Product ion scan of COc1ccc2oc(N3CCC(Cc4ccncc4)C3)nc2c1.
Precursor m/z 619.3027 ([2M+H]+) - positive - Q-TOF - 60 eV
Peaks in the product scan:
123.044: 2.8
146.098: 5.5 <C10H12N+>
177.066: 8.0 <C9H9N2O2+>
217.098: 6.9 <C12H13N2O2+>
310.156: 100.0 <C18H20N3O2+>
